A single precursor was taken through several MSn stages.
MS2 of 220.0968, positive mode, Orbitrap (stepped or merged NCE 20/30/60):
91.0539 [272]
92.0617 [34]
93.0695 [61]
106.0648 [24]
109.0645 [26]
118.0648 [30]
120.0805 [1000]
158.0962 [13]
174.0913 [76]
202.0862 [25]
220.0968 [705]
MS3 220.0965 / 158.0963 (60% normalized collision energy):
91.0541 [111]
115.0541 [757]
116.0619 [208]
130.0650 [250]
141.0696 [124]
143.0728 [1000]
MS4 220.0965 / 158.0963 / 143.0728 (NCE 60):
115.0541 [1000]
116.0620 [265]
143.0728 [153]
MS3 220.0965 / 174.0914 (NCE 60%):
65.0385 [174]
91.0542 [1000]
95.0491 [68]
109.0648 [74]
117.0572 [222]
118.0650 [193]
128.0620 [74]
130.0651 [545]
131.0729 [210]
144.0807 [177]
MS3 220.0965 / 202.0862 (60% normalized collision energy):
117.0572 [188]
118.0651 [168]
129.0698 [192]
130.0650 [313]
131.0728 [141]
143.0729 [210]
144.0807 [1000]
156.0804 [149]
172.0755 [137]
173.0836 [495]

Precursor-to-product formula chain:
C12H14NO3+, minus CH2O3 gives C11H12N+, minus CH3 gives C10H9N+
C12H14NO3+, minus CH2O2 gives C11H12NO+
C12H14NO3+, minus H2O gives C12H12NO2+
Adduct: [M+H]+
Formula: C12H13NO3
Smiles: Cc1ccccc1N1CC(C(=O)O)CC1=O
